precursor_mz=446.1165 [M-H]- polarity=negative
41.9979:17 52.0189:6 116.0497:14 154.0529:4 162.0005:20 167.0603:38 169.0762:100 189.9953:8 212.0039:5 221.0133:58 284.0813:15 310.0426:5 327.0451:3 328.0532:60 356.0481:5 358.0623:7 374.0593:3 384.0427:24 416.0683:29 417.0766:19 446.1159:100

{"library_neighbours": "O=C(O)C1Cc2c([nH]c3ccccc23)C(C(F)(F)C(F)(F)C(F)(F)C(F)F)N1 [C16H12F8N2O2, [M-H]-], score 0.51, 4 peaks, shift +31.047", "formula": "C24H21N3O4S", "fragments": "416.0683 C22H14N3O4S-, 169.0762 C11H9N2-, 167.0603 C11H7N2-", "diagnostic_ions": "41.9979 = cyanate", "class": "Benzenoids > Naphthalenes", "groups": "ester, amide, methoxy, benzene ring, thiophene, pyrazole", "smiles": "CCOc1c(C(=O)OC)sc2ccc(NC(=O)c3[nH]nc4c3CCc3ccccc3-4)cc12", "name": "METHYL 5-{1H,4H,5H-BENZO[G]INDAZOLE-3-AMIDO}-3-ETHOXY-1-BENZOTHIOPHENE-2-CARBOXYLATE", "instrument": "Orbitrap ID-X, MSn scans merged into one pseudo-MS2", "collision_energy": "merged NCE 20/30/40/60"}
